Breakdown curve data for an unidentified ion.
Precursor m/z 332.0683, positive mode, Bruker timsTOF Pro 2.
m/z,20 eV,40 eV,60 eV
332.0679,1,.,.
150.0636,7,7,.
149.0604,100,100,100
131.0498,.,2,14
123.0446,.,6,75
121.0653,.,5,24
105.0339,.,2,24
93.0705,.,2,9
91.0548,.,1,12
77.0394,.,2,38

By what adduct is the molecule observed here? [M+H]+
What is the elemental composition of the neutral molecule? C13H12F3N3O2S
Suggested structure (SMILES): FC(F)(F)Cc1nnc(NCc2ccc3c(c2)OCCO3)s1
Identity: N-[(2,3-dihydro-1,4-benzodioxin-6-yl)methyl]-5-(2,2,2-trifluoroethyl)-1,3,4-thiadiazol-2-amine
